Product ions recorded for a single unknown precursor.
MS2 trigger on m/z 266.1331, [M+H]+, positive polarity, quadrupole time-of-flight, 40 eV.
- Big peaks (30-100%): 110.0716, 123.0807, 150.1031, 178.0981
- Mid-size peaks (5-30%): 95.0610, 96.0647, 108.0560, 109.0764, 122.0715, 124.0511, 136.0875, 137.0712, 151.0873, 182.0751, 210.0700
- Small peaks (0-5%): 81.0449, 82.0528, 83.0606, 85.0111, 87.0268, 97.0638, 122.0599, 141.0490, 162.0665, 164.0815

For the [M+H]+ case the neutral comes to 266.1331 - 1.0073 = 265.1258 Da.
Neutral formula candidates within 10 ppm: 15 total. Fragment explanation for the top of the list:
C11H24NO2PS -2.7 ppm, 84%
C13H19N3OS +3.5 ppm, 97%
C11H21FNO3P +5.7 ppm, 82%
With C13H19N3OS, the peak at m/z 83.0606 becomes C4H7N2+; with C11H24NO2PS it stays unassigned.
Taking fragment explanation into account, C13H19N3OS ranks highest (+3.5 ppm; RDBE 6).
Assign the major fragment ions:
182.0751 C8H12N3S+, loss of C5H8O
178.0981 C9H12N3O+, loss of C4H8S
150.1031 C8H12N3+, loss of C5H8OS
124.0511 C5H6N3O+, loss of C8H14S
122.0715 C6H8N3+, loss of C7H12OS
110.0716 C5H8N3+, loss of C8H12OS
108.0560 C5H6N3+, loss of C8H14OS
The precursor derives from 3-(but-2-en-1-ylsulfanyl)-1-(1-methyl-1H-pyrazol-4-yl)piperidin-2-one (C13H19N3OS), SMILES CC=CCSC1CCCN(c2cnn(C)c2)C1=O.
